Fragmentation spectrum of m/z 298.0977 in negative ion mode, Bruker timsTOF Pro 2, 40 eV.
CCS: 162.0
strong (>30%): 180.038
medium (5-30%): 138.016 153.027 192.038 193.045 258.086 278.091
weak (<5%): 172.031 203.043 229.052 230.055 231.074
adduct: [M-H]-
formula: C14H13F4N3
fragments: 258.086 C14H10F2N3-, 192.038 C9H4F2N3-, 180.038 C8H4F2N3-
smiles: Fc1cc2nc(NCC3CCCC3(F)F)cnc2cc1F
